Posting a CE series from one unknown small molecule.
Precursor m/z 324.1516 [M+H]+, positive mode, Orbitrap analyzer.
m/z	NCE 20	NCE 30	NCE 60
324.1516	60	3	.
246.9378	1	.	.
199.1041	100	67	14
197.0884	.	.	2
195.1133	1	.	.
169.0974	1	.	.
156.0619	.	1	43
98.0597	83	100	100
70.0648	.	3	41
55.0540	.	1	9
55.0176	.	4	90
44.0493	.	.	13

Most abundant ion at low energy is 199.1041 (C10H13F2N2+); at high energy it is 98.0597 (C5H8NO+).
{"fragments": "199.1041 C10H13F2N2+, 156.0619 C8H8F2N+, 98.0597 C5H8NO+, 70.0648 C4H8N+, 55.0176 C3H3O+, 44.0493 C2H6N+", "formula": "C16H19F2N3O2", "smiles": "O=C1CCCC(C(=O)N2CCN(c3cccc(F)c3F)CC2)N1"}
